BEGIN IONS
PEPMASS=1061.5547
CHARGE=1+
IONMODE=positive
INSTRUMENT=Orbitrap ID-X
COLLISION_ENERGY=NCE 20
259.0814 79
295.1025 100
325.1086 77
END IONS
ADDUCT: [M+H]+
FORMULA: C52H84O22
FRAGMENTS: 295.1025 C11H19O9+; 259.0814 C11H15O7+
NP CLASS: Terpenoids > Triterpenoids > Oleanane triterpenoids
SMILES: CC1(C)CCC2(C(=O)O)C(O)CC3(C)C(=CCC4C5(C)CCC(OC6OC(COC7OCC(O)C(O)C7OC7OCC(O)C(O)C7O)C(O)C(O)C6OC6OC(CO)C(O)C(O)C6O)C(C)(C)C5CCC43C)C2C1
MAIN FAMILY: Fabaceae
